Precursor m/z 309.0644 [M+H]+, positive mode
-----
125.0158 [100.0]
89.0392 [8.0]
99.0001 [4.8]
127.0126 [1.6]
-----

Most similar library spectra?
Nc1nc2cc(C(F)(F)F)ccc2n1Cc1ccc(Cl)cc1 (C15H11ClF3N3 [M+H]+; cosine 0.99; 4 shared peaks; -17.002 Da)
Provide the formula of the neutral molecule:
C14H13ClN2O4
Connectivity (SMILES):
Cc1cc(C(=O)N(CC(=O)O)Cc2ccccc2Cl)no1
Instrument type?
Bruker timsTOF Pro 2
CE:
stepped 20/40/60 eV
Collision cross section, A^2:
164.8
